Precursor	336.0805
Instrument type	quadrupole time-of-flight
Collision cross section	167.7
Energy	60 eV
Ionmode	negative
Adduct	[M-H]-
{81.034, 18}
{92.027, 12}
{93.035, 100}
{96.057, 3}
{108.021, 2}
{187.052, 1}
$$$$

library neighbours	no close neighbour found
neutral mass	337.0874
formula	C15H13F2N3O4
fragments	96.057 C4H6N3-; 93.035 C6H5O-
rdbe	10
smiles	O=C(O)Cn1ccc(NC(=O)c2ccc(OC3CC3(F)F)cc2)n1
name	2-{3-[4-(2,2-difluorocyclopropoxy)benzamido]-1H-pyrazol-1-yl}acetic acid
